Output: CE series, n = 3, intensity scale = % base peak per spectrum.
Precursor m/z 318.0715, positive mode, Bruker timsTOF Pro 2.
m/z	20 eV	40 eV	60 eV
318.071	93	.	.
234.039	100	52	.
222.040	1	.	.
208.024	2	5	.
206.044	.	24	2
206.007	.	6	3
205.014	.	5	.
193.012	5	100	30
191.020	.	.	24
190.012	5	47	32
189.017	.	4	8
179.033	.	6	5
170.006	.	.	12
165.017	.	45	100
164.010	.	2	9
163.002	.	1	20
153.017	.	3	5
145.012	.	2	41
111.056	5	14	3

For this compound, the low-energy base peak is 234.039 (C12H9FNOS+) and the high-energy base peak is 165.017 (C9H6FS+).
1. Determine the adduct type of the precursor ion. [M+H-CH3OH]+
2. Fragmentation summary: 234.039 C12H9FNOS+, 206.044 C11H9FNS+, 193.012 C10H6FOS+, 191.020 C10H6FNS+, 190.012 C10H5FNS+, 170.006 C10H4NS+, 165.017 C9H6FS+, 163.002 C9H4FS+
3. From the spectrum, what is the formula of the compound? C16H16FN3O3S
4. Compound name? 4-fluoro-3-(methoxymethyl)-N-[1-(3-methyl-1,2,4-oxadiazol-5-yl)ethyl]-1-benzothiophene-2-carboxamide
5. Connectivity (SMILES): COCc1c(C(=O)NC(C)c2nc(C)no2)sc2cccc(F)c12
